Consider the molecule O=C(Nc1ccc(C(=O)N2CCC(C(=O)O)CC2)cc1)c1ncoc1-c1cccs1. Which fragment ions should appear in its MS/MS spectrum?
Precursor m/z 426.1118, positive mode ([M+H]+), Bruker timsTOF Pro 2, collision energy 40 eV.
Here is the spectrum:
m/z 120.0449 intensiteit 6
m/z 121.0292 intensiteit 22
m/z 122.0064 intensiteit 16
m/z 146.0240 intensiteit 3
m/z 150.0015 intensiteit 17
m/z 177.9965 intensiteit 96
m/z 179.9934 intensiteit 6
m/z 269.0382 intensiteit 3
m/z 297.0332 intensiteit 100
m/z 299.0313 intensiteit 8
